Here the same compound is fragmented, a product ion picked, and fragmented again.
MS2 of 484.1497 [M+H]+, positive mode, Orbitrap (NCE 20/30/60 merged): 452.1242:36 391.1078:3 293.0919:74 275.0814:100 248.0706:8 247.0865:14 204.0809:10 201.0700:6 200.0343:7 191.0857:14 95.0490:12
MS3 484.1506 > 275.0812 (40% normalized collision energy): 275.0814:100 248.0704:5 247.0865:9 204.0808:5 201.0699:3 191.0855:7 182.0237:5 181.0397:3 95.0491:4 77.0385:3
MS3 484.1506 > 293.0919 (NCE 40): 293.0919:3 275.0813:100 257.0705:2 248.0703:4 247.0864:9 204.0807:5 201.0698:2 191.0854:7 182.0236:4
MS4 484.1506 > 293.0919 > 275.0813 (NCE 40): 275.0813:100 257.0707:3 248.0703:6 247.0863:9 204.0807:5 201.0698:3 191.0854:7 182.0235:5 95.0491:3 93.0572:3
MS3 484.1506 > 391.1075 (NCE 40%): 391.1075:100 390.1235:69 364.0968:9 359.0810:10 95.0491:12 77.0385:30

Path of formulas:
C27H22N3O6+ -(C10H11NO4)-> C17H11N2O2+
Formula	C27H21N3O6
Smiles	COC(=O)c1ccc(C(=O)OC)c(NC(=O)c2c(-c3ccccc3)c(-c3ccccc3)n[nH]c2=O)c1
